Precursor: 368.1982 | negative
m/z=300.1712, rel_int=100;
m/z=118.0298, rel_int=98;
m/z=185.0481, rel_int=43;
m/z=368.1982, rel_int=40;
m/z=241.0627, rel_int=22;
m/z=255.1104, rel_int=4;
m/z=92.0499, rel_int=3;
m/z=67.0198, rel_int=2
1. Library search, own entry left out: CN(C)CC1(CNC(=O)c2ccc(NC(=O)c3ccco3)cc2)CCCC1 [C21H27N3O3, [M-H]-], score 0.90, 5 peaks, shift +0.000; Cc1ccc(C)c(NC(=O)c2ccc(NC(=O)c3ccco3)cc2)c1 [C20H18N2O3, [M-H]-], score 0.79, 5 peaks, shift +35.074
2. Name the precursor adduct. [M-H]-
3. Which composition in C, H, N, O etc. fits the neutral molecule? C21H27N3O3
4. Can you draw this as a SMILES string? CN(C)C1(CNC(=O)c2ccc(NC(=O)c3ccco3)cc2)CCCCC1
5. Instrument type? Bruker timsTOF Pro 2
6. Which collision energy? 40 eV
7. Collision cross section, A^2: 206.6
